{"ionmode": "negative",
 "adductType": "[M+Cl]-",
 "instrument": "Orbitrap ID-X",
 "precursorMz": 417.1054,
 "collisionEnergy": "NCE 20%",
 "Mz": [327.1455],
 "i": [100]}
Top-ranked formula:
C18H23FN2O4S
Any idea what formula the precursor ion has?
C18H23ClFN2O4S-
